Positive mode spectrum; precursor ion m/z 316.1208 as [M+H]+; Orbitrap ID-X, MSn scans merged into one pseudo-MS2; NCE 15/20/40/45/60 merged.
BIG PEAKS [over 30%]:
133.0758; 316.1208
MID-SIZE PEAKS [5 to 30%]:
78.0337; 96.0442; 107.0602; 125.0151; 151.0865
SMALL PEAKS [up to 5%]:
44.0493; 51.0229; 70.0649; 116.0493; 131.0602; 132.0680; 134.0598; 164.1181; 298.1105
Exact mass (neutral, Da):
315.1138
The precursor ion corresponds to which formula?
C17H19ClN3O+
Q: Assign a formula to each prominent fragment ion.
133.0758 C8H9N2+, 125.0151 C7H6Cl+, 107.0602 C6H7N2+, 96.0442 C5H6NO+, 78.0337 C5H4N+
Looking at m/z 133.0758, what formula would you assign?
C8H9N2+
If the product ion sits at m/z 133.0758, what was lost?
C9H10ClNO
Do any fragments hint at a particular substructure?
125.0151 = chlorobenzyl
Which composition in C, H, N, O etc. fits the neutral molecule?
C17H18ClN3O
How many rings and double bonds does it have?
10
Groups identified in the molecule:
amide, benzene ring, pyridine, aryl chloride
Translate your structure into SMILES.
CN(C(=O)Cc1ccccc1Cl)C1CN(c2ccccn2)C1
